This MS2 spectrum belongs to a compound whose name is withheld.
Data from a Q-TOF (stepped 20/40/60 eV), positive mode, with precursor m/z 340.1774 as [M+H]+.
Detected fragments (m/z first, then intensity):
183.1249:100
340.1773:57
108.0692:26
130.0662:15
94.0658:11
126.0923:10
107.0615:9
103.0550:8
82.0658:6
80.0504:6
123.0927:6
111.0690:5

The [M+H]+ assignment implies a neutral mass of 340.1774 - 1.0073 = 339.1701 Da.
Within 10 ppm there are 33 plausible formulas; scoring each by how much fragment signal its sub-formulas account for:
C15H22FN5O3 -1.6 ppm, 100%
C18H21N5O2 +1.8 ppm, 100%
C13H22ClN9 +4.3 ppm, 92%
C15H25N5O2S -8.2 ppm, 100%
Coverage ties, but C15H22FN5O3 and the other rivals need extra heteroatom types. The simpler C18H21N5O2 is right (+1.8 ppm; RDBE 11).
Annotated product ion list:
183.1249 C8H15N4O+, loss of C10H7NO
130.0662 C9H8N+, loss of C9H14N4O2
126.0923 C7H12NO+, loss of C11H10N4O
108.0692 C6H8N2+, loss of C12H14N3O2
107.0615 C6H7N2+, loss of C12H15N3O2
103.0550 C8H7+, loss of C10H15N5O2
94.0658 C6H8N+, loss of C12H14N4O2
82.0658 C5H8N+, loss of C13H14N4O2
80.0504 C5H6N+, loss of C13H16N4O2
Everything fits COC1CN(C(=O)CCc2ccc(C#N)cc2)CC1c1cn(C)nn1, a C18H21N5O2 molecule.
